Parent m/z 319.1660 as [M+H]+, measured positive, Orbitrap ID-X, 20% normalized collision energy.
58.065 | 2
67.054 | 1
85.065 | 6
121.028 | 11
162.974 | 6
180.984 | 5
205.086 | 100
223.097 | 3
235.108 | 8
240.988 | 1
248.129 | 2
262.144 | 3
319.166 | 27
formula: C17H22N2O4
rdbe: 8
smiles: CN1CCN(C(=O)c2cccc(OCC3CCCO3)c2)CC1=O
